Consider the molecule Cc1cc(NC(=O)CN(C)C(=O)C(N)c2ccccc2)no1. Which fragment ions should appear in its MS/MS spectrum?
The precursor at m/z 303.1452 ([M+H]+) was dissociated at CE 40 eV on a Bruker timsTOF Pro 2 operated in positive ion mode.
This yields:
SHORT, 0-5%: m/z 258.124 [C14H16N3O2+] 170.093 [C7H12N3O2+] 139.050 [C6H7N2O2+] 134.097 [C9H12N+] 131.073 [C9H9N+] 130.066 [C9H8N+] 125.034 [C5H5N2O2+] 115.054 100.039 [C4H6NO2+] 77.039 [C6H5+] 72.045 [C3H6NO+]
MEDIUM, 5-30%: m/z 187.087 [C11H11N2O+] 132.081 [C9H10N+] 117.057 [C8H7N+] 91.055 [C7H7+] 79.055 [C6H7+]
TALL, 30-100%: m/z 160.076 [C10H10NO+] 106.065 [C7H8N+] 99.055 [C4H7N2O+]
CCS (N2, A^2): 173.9
